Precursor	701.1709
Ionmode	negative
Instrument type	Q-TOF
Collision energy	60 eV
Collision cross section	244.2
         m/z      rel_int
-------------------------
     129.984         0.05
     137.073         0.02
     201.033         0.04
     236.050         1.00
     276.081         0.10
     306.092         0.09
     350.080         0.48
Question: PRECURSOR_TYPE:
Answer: [2M-H]-
Question: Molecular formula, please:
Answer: C15H17N3O5S
Question: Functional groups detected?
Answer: carboxylic acid, aniline nitrogen, sulfonamide, benzene ring, pyrazole
Question: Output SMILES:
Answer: Cc1ccc(NS(=O)(=O)c2cnn(C3CCOC3)c2)cc1C(=O)O
